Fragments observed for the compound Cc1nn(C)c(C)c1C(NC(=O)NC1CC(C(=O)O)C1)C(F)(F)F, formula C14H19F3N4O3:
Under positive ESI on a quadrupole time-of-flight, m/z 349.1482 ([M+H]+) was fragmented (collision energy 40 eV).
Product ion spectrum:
Strong (>30%) | 191.080 [C8H10F3N2+], 234.086 [C9H11F3N3O+]
Medium (5-30%) | 110.084 [C6H10N2+], 111.092 [C6H11N2+], 141.082
Weak (<5%) | 109.076 [C6H9N2+], 214.079
CCS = 182.0
